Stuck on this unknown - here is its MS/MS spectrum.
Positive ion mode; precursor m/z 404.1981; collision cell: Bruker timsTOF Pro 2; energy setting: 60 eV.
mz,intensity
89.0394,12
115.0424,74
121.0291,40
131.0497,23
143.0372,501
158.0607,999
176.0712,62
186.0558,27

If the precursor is [M+H]+, then M = 404.1981 - 1.0073 = 403.1908 Da.
My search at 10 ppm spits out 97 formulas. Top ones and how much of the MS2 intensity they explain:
C21H26FN3O4 +0.2 ppm, 100%
C22H30NO4P -1.0 ppm, 100%
C14H26FN9O2S -1.5 ppm, 98%
C23H30ClNO3 -1.5 ppm, 100%
C24H25N3O3 +3.1 ppm, 100%
Coverage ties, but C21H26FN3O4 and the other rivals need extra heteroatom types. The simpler C24H25N3O3 is right (+3.1 ppm; RDBE 14).
Main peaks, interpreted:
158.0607 C10H8NO+, loss of C14H18N2O2
143.0372 C9H5NO+, loss of C15H21N2O2
115.0424 C8H5N+, loss of C16H21N2O3
Substructure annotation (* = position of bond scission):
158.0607 *c1cc2ccccc2c(OC)n1
143.0372 *Oc1nc(*)cc2ccccc12
Best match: COc1nc(C(=O)Nc2ccc(C(=O)N3CCCCCC3)cc2)cc2ccccc12 [C24H25N3O3]
